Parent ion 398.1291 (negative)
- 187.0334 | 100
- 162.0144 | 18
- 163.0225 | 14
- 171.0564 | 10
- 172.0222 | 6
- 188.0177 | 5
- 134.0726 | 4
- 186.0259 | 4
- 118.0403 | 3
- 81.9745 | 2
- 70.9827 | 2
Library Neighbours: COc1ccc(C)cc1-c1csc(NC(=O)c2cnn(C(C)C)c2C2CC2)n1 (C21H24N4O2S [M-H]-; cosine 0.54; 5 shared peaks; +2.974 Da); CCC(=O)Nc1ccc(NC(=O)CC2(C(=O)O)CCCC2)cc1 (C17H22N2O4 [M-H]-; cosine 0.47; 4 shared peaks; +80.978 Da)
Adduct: [M-H]-
Neutral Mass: 399.1365
Candidate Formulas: C19H21N5O3S (-0.3 ppm), C11H20ClF6N7 (-2.3 ppm), C17H26N3O4PS (-4.5 ppm), C11H26ClN9OS2 (-6.6 ppm), C21H25Cl2F2N (+7.9 ppm); 135 CHNOPSFCl formulas within 10 ppm
Formula: C19H21N5O3S
Fragments: 188.0177 C10H6NOS-; 187.0334 C10H7N2S-; 186.0259 C10H6N2S-; 172.0222 C10H6NS-; 134.0726 C7H8N3-
Rdbe: 12
Smiles: COc1ccc(C)cc1-c1csc(NC(=O)c2cn(CC3(C)COC3)nn2)n1
Instrument: Bruker timsTOF Pro 2
Collision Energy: 60 eV
Ccs: 211.7
